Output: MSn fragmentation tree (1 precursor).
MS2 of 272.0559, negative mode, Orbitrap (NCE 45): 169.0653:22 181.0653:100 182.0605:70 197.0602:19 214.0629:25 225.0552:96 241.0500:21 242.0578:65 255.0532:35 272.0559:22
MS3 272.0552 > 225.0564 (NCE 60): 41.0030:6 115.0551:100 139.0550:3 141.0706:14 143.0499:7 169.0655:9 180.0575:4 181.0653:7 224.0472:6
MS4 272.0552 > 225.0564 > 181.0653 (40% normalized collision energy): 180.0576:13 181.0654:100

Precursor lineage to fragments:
C14H10NO5- -(HNO2)-> C14H9O3- -(CO2)-> C13H9O-
How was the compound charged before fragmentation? [M-H]-
Which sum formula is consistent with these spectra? C14H11NO5
Compound: Tolcapone
2D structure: Cc1ccc(C(=O)c2cc(O)c(O)c([N+](=O)[O-])c2)cc1
